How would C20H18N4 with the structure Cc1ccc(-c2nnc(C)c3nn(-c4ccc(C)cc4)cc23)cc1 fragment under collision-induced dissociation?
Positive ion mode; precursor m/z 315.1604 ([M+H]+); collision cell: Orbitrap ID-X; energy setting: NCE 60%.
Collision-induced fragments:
65.038 17
91.054 100 C7H7+
109.065 17
118.065 43
119.060 21
130.065 17
132.081 45
157.076 58
208.087 18 C13H10N3+
274.134 23
299.130 23 C19H15N4+
315.161 82 C20H19N4+
